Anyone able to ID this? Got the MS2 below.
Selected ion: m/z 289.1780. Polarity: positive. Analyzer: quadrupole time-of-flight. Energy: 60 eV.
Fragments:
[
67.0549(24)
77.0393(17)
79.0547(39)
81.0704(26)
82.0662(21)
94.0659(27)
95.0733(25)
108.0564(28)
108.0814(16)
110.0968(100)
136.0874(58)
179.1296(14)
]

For [M+H]+ the neutral molecule weighs 289.1780 - 1.0073 = 288.1707.
Against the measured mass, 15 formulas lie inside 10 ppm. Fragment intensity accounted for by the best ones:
C11H21FN6O2 -1.0 ppm, 100%
C12H25N4O2P -2.7 ppm, 100%
C14H20N6O +3.0 ppm, 100%
C11H24N6OS -8.7 ppm, 100%
Equal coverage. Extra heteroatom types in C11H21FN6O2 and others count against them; C14H20N6O stands (+3.0 ppm, RDBE 8).
The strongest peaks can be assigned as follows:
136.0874 C7H10N3+, loss of C7H11N3O
110.0968 C7H12N+, loss of C7H9N5O
108.0564 C5H6N3+, loss of C9H15N3O
94.0659 C6H8N+, loss of C8H13N5O
79.0547 C6H7+, loss of C8H14N6O
Substructures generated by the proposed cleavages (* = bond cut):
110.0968 *CC1CCCN(C*)C1
Identity: 1-[(3-cyclopropyl-1,2,4-oxadiazol-5-yl)methyl]-3-[(1H-1,2,4-triazol-1-yl)methyl]piperidine, C14H20N6O, structure c1ncn(CC2CCCN(Cc3nc(C4CC4)no3)C2)n1.
